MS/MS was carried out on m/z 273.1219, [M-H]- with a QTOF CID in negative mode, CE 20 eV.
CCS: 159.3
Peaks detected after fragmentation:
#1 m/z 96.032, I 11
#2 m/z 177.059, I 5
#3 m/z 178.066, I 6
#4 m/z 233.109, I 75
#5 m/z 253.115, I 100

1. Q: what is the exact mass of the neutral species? 274.1293
2. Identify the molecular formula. C13H17F3N2O
3. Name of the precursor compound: 2-amino-4,4-difluoro-N-[(1S)-1-(4-fluorophenyl)propyl]butanamide
4. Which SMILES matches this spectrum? CCC(NC(=O)C(N)CC(F)F)c1ccc(F)cc1
